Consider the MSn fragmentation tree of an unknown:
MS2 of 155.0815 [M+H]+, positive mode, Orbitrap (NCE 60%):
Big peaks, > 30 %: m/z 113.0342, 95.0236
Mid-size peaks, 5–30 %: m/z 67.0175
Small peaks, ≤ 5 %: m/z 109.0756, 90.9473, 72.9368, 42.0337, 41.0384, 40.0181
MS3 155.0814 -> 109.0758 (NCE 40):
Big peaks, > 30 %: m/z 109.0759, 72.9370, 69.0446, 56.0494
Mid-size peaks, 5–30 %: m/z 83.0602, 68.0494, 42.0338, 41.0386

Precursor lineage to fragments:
C7H11N2O2+ -(CH2O2)-> C6H9N2+
So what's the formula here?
C7H10N2O2
Top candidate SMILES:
n1(C(C)C)nccc1C(=O)O
